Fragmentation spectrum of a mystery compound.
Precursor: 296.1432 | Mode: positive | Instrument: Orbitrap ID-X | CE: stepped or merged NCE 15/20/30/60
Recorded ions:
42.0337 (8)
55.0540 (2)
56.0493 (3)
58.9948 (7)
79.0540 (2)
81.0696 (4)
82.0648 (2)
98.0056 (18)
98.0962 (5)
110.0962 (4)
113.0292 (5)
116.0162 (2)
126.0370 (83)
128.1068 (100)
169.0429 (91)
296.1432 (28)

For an [M+H]+ ion, the uncharged species has mass 296.1432 - 1.0073 = 295.1359 Da.
5 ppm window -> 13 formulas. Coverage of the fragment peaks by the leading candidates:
C14H21N3O2S +1.6 ppm, 100%
C11H22FN3O3S -2.3 ppm, 73%
C12H26NO3PS -4.0 ppm, 73%
C9H22ClN7S +4.5 ppm, 69%
Formula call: C14H21N3O2S | +1.6 ppm | RDBE 6
Annotated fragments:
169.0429 C7H9N2OS+, loss of C7H13NO
128.1068 C7H14NO+, loss of C7H8N2OS
126.0370 C6H8NS+, loss of C8H14N2O2
113.0292 C5H7NS+, loss of C9H15N2O2
98.0962 C6H12N+, loss of C8H10N2O2S
98.0056 C4H4NS+, loss of C10H18N2O2
42.0337 C2H4N+, loss of C12H18N2O2S
Matched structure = N-[2-(1,3-thiazol-2-yl)propyl]-1-oxa-7-azaspiro[3.5]nonane-7-carboxamide, C14H21N3O2S, c1cnc(C(C)CNC(=O)N2CCC3(CCO3)CC2)s1
